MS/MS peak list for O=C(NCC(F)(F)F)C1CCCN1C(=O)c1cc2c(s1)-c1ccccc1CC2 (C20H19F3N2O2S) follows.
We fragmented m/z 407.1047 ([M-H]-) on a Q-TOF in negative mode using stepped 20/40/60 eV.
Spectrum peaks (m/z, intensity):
m/z 146.020 intensité 2 / m/z 173.017 intensité 10 / m/z 183.027 intensité 2 / m/z 185.043 intensité 100 / m/z 193.023 intensité 17 / m/z 201.048 intensité 6 / m/z 221.055 intensité 26 / m/z 280.045 intensité 3 / m/z 282.097 intensité 11 / m/z 308.075 intensité 6 / m/z 407.105 intensité 50
